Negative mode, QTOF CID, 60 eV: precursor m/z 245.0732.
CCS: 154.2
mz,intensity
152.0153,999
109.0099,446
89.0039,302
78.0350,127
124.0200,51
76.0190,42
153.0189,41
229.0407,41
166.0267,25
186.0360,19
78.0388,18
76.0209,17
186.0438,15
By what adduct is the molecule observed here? [M-H]-. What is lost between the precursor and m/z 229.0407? CH4. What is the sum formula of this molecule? C13H11FN2O2. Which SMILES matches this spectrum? COc1cc(NC(=O)c2ccncc2)ccc1F.
